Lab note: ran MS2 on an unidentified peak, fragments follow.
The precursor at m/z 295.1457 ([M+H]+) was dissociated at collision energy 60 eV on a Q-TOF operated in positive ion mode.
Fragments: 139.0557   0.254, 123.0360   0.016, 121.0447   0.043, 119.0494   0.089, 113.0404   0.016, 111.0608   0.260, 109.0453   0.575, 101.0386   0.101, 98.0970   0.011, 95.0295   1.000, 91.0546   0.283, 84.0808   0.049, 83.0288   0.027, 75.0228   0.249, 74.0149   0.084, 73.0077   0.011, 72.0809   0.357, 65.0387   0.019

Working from [M+H]+: M = 295.1457 - 1.0073 = 294.1384 Da.
Taking C15H19FN2O3 from the 26 candidates at 10 ppm (+1.5 ppm error, RDBE 7).
With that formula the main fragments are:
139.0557 C8H8FO+, loss of C7H12N2O2
111.0608 C7H8F+, loss of C8H12N2O3
109.0453 C7H6F+, loss of C8H14N2O3; fluorobenzyl
95.0295 C6H4F+, loss of C9H16N2O3
91.0546 C7H7+, loss of C8H13FN2O3
75.0228 C6H3+, loss of C9H17FN2O3
72.0809 C4H10N+, loss of C11H10FNO3
Formula C15H19FN2O3 - structure CC(Oc1cccc(F)c1)C(=O)NCC(=O)N1CCCC1.
